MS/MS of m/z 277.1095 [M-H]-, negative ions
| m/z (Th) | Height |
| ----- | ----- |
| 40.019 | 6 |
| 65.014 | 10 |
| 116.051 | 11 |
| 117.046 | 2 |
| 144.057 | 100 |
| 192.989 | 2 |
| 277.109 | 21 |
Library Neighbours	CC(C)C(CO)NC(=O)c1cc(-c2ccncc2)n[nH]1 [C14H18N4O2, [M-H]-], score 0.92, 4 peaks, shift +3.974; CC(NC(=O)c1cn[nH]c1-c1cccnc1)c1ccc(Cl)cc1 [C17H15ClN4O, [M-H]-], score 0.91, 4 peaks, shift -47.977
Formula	C16H14N4O
Fragments	144.057 C8H6N3-; 116.051 C8H6N-; 65.014 C3HN2-; 40.019 C2H2N-
Smiles	O=C(NCc1ccccc1)c1cc(-c2ccncc2)n[nH]1
Instrument	Orbitrap ID-X, MSn scans merged into one pseudo-MS2
Collision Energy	NCE 20/30/40/60 merged
